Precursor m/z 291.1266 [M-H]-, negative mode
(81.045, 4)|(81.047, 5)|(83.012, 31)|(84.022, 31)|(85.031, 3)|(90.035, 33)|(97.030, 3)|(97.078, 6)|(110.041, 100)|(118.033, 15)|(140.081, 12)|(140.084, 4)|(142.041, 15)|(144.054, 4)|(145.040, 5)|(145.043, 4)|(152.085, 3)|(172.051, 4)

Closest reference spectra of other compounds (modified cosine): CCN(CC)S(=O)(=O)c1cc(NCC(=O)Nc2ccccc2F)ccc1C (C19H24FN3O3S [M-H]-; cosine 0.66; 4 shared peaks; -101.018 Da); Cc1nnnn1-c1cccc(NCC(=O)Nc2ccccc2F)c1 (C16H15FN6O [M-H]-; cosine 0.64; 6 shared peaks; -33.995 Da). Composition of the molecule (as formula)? C14H17FN4O2. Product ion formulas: 110.041 C6H5FN-; 90.035 C6H4N-; 84.022 C2H2N3O-. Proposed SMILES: n1(CC(=O)Nc2ccccc2F)cnn(C(C)(C)C)c1=O. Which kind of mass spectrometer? Bruker timsTOF Pro 2. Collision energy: 60 eV. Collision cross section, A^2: 171.9.
